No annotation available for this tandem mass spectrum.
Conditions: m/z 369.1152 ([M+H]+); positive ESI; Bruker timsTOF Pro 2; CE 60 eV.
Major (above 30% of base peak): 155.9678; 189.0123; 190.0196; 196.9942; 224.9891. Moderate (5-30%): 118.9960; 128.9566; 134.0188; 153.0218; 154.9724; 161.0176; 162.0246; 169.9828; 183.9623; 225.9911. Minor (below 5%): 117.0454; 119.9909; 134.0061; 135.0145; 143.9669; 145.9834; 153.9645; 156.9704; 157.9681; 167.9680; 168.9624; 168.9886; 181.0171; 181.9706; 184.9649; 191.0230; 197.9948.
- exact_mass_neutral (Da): 368.1074
- Formula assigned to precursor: C16H22ClN4O2S+
- What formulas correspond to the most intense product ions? 224.9891 C9H6ClN2OS+, 196.9942 C8H6ClN2S+, 189.0123 C9H5N2OS+
- What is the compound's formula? C16H21ClN4O2S
- Predicted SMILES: c1(C(=O)N2CCN(CCO)C(C)C2)cn(C)nc1-c1ccc(Cl)s1
- Best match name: 2-{4-[3-(5-chlorothiophen-2-yl)-1-methyl-1H-pyrazole-4-carbonyl]-2-methylpiperazin-1-yl}ethan-1-ol
